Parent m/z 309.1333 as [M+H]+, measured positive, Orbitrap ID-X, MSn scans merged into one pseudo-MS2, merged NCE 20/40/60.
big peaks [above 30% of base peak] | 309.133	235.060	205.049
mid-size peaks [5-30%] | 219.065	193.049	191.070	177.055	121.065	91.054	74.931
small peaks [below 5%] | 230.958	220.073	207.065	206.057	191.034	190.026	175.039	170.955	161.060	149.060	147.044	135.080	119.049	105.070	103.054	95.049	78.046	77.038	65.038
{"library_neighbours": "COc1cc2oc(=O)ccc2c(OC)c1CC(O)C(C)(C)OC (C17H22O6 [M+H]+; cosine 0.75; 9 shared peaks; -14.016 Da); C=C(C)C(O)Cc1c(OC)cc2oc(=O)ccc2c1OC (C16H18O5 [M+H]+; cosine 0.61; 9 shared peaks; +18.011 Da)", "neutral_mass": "308.1260", "candidate_formulas": "C16H20O6 (+0.1 ppm), C14H22F2O3S (+0.8 ppm), C12H17ClN8 (-1.4 ppm), C17H16N4O2 (-4.2 ppm); 19 CHNOPSFCl formulas within 5 ppm", "formula": "C16H20O6", "fragments": "235.060 C12H11O5+; 219.065 C12H11O4+; 205.049 C11H9O4+; 193.049 C10H9O4+; 191.070 C11H11O3+; 177.055 C10H9O3+; 91.054 C7H7+; 77.038 C6H5+", "diagnostic_ions": "91.054 = benzyl/tropylium, 77.038 = phenyl", "class": "Phenylpropanoids and polyketides / Coumarins and derivatives", "np_class": "Shikimates and Phenylpropanoids / Coumarins", "groups": "alcohol, methoxy, benzene ring", "smiles": "COc1cc2oc(=O)ccc2c(OC)c1CC(O)C(C)(C)O", "name": "Ent-toddalolactone", "reported_from": "Toddalia asiatica"}
